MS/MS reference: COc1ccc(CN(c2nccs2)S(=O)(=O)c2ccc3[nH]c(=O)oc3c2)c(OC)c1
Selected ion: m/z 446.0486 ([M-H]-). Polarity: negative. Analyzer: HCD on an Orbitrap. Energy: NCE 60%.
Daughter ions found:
strong (>30%): 133.0169 149.0118
medium (5-30%): 68.0139
weak (<5%): 41.9983 81.0218 136.0040
